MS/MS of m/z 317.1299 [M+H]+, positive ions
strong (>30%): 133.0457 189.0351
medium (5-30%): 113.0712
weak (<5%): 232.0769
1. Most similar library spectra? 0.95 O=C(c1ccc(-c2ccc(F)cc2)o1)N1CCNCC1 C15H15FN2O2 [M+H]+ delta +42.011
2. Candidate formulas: C17H17FN2O3 (+1.0 ppm), C12H20N4O4S (+6.6 ppm), C10H22FN2O6P (+8.5 ppm), C11H26Cl2N4S (-9.2 ppm); 52 CHNOPSFCl formulas within 10 ppm
3. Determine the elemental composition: C17H17FN2O3
4. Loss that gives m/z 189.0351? C6H12N2O
5. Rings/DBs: 10
6. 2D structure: CC(=O)N1CCN(C(=O)c2ccc(-c3ccc(F)cc3)o2)CC1
7. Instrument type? Bruker timsTOF Pro 2
8. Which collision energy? 40 eV
9. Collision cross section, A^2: 176.5
